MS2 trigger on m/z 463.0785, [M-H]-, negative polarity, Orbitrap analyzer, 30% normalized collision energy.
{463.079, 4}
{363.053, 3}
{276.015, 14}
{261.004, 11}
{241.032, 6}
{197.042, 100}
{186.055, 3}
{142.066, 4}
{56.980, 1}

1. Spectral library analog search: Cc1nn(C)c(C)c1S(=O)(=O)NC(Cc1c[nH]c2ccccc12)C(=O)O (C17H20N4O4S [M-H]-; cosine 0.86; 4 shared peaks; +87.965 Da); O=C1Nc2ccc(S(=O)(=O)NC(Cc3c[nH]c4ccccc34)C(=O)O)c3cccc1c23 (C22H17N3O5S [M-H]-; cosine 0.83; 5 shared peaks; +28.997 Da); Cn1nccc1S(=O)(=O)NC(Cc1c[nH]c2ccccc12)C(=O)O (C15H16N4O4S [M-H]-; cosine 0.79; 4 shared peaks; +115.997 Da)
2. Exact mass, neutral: 464.0864
3. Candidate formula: C24H20N2O4S2
4. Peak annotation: 276.015 C13H10NO2S2-; 261.004 C13H9O2S2-; 186.055 C11H8NO2-; 142.066 C10H8N-
5. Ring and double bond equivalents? 16
6. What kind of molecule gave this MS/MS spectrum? Carboxylic acids and derivatives / Amino acids, peptides, and analogues
7. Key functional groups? carboxylic acid, sulfonamide, benzene ring, indole, thiophene, alkyne
8. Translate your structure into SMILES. Cc1ccc(C#Cc2ccc(S(=O)(=O)NC(Cc3c[nH]c4ccccc34)C(=O)O)s2)cc1
